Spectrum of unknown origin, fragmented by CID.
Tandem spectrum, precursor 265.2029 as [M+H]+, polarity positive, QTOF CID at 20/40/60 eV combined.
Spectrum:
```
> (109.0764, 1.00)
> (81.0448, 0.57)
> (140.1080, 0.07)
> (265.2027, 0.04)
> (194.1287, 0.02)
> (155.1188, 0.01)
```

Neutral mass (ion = [M+H]+): 265.2029 - 1.0073 = 264.1956 Da.
10 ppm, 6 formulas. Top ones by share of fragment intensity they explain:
C14H24N4O +2.3 ppm, 100%
C12H29N2O2P -3.9 ppm, 1%
C13H29ClN2O -4.6 ppm, 1%
C7H21FN10 +8.2 ppm, 1%
Evidence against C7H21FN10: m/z 140.1080 is matched only by C8H14NO+ from C14H24N4O.
C14H24N4O is favoured by the fragmentation data (+2.3 ppm; RDBE 5).
Peak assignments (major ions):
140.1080 C8H14NO+, loss of C6H11N3
109.0764 C6H9N2+, loss of C8H16N2O
81.0448 C4H5N2+, loss of C10H20N2O
Substructure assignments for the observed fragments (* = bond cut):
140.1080 *CCN(CC(*)(C)C)C(C)=O
109.0764 *Cc1ccnn1CC
Verdict: CC(=O)N1CCN(Cc2ccnn2CC)C(C)(C)C1 (formula C14H24N4O).
